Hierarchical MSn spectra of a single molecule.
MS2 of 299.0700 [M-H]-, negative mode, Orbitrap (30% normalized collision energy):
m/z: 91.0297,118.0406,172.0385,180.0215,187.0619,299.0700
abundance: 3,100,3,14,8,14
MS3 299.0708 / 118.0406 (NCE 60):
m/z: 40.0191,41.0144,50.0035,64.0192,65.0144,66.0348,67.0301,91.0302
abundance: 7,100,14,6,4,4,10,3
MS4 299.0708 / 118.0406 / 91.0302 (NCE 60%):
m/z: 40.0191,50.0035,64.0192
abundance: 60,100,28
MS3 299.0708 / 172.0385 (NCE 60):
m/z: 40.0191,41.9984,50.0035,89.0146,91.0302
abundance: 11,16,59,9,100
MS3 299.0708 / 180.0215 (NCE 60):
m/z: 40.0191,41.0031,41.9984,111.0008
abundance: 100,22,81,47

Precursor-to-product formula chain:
C15H12ClN4O-, minus C9H8ClNO gives C6H4N3-, minus CHN gives C5H3N2-
C15H12ClN4O-, minus C7H8Cl gives C8H4N4O-
C15H12ClN4O-, minus C6H5N3 gives C9H7ClNO-
1. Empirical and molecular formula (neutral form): C15H13ClN4O
2. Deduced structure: CC(NC(=O)c1ccc(Cl)cc1)c1nnc2ccccn12
